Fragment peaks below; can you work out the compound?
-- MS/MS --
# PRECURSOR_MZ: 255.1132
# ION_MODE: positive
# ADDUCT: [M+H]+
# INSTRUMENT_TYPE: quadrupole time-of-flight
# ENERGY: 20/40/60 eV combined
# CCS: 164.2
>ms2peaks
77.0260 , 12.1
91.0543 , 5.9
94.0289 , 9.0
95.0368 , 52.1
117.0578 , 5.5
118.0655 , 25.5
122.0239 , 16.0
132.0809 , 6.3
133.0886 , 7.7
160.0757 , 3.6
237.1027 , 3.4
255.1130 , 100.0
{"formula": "C15H14N2O2", "smiles": "CC1CN(C(=O)c2cc[nH]c(=O)c2)c2ccccc21"}
